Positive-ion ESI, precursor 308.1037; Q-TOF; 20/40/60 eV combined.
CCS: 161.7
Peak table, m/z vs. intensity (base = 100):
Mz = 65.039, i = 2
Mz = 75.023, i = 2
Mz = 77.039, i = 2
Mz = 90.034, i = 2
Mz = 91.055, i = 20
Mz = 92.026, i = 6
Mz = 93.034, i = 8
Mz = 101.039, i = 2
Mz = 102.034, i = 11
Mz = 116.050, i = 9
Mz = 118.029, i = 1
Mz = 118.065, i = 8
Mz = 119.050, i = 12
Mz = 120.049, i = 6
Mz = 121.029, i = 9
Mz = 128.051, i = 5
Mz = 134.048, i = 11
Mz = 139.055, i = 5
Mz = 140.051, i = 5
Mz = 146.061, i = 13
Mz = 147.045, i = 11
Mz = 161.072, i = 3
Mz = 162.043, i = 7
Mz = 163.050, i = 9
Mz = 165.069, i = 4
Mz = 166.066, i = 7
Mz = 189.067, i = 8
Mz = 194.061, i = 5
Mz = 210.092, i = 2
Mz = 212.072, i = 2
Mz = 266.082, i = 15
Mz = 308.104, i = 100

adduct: [M+H]+
formula: C17H13N3O3
groups: nitrile; benzene ring
smiles: N#Cc1ccc(OCCOc2cccc(-c3nnco3)c2)cc1
